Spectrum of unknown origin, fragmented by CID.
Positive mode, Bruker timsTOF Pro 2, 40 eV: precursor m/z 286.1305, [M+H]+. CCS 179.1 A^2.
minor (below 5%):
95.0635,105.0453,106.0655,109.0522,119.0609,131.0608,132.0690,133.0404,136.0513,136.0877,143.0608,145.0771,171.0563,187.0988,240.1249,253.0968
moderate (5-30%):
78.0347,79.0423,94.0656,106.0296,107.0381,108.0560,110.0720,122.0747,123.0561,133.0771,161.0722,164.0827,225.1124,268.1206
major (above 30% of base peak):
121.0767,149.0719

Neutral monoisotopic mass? 285.1226. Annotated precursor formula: C14H16N5O2+. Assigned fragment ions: 161.0722 C9H9N2O+; 149.0719 C8H9N2O+; 121.0767 C7H9N2+; 110.0720 C5H8N3+; 79.0423 C5H5N+. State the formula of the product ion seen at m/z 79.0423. C5H5N+. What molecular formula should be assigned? C14H15N5O2. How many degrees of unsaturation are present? 10. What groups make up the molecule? amide, lactam, pyridine, pyrazole. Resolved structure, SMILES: Cn1cc(N2CCC(NC(=O)c3ccncc3)C2=O)cn1. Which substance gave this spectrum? N-[1-(1-methyl-1H-pyrazol-4-yl)-2-oxopyrrolidin-3-yl]pyridine-4-carboxamide.
